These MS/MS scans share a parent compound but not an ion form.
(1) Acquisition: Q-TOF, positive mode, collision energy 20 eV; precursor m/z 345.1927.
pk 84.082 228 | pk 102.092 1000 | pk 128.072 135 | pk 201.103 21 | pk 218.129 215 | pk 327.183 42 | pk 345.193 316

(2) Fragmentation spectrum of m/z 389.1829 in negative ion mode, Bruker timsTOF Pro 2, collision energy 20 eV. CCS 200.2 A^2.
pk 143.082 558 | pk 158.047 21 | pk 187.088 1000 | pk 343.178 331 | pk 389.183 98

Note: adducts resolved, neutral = 344.1854 from 345.1927 as [M+H]+; 344.1847 from 389.1829 as [M+HCOO]-.
- Empirical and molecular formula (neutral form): C18H24N4O3
- Identify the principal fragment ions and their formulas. from the [M+HCOO]- precursor, 343.178 C18H23N4O3-; 187.088 C11H11N2O-; 143.082 C6H11N2O2-
- Annotated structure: CCc1noc(-c2ccc(CCNC(=O)N3CCCC(O)C3)cc2)n1
